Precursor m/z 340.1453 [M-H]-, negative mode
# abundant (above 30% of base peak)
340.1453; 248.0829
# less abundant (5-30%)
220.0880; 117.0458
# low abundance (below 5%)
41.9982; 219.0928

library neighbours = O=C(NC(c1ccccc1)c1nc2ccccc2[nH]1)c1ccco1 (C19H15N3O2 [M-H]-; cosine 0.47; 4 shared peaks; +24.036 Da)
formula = C22H19N3O
fragments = 248.0829 C15H10N3O-, 220.0880 C14H10N3-, 41.9982 CNO-
diagnostic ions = 41.9982 = cyanate
smiles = Cc1cccc(C(=O)Nc2c(-c3ccccc3)nc3cc(C)ccn23)c1
instrument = Orbitrap ID-X, MSn scans merged into one pseudo-MS2
collision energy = stepped or merged NCE 20/40/60
